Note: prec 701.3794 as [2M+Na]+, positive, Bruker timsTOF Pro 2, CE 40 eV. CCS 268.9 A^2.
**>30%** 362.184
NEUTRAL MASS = 339.1947
FORMULA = C20H25N3O2
FRAGMENTS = 362.184 C20H25N3NaO2+
